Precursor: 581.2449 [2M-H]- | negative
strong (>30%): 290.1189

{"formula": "C19H17NO2", "instrument": "Bruker timsTOF Pro 2", "collision_energy": "20 eV", "ccs": "230.3"}
